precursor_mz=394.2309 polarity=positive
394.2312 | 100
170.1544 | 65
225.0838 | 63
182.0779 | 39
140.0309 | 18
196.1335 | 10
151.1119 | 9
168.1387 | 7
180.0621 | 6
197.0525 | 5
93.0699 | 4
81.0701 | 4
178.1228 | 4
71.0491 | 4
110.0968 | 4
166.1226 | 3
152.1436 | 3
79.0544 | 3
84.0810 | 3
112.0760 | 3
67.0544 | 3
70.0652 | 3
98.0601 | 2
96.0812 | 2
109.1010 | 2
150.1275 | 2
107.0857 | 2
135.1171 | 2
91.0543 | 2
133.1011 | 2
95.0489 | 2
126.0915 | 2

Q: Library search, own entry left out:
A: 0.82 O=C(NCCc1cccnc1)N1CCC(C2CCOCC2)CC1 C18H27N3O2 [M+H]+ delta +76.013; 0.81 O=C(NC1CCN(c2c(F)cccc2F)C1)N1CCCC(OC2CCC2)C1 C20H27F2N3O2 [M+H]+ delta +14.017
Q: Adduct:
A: [M+H]+
Q: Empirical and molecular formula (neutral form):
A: C21H29F2N3O2
Q: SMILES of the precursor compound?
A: O=C(NC1CCN(c2c(F)cccc2F)C1)N1CCCC(C2CCCCO2)C1
Q: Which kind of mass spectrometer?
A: Bruker timsTOF Pro 2
Q: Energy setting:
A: 20/40/60 eV combined
Q: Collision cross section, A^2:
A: 191.9
